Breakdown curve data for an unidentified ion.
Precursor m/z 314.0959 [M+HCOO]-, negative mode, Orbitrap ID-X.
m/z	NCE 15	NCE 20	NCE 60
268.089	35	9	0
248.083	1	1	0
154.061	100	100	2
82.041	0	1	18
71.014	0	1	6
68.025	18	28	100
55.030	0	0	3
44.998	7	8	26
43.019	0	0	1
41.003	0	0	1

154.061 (C6H8N3O2-) dominates at low energy and 68.025 (C2H2N3-) at high energy.
Note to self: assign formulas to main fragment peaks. 268.089 C12H12F2N3O2-; 154.061 C6H8N3O2-; 82.041 C3H4N3-; 68.025 C2H2N3-
Give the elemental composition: C12H13F2N3O2
Tentative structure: CC(O)C(O)(Cn1cncn1)c1ccc(F)cc1F
